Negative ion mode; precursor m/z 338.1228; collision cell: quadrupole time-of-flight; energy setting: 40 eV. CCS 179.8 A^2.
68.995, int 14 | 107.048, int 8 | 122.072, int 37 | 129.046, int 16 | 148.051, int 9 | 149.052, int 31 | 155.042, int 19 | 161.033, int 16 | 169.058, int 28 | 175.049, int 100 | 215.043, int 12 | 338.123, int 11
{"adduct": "[M-H]-", "candidate_formulas": "C15H16F3N5O (-1.8 ppm), C10H22N5O6P (-2.0 ppm), C17H19F2NO4 (+5.5 ppm), C13H26NO5PS (+9.3 ppm); 52 CHNOPSFCl formulas within 10 ppm", "formula": "C15H16F3N5O", "fragments": "175.049 C7H6F3N2-, 149.052 C8H6FN2-, 122.072 C6H8N3-", "smiles": "CCc1ncc(NC(=O)Cn2nc(C(F)(F)F)c3c2CCC3)cn1"}
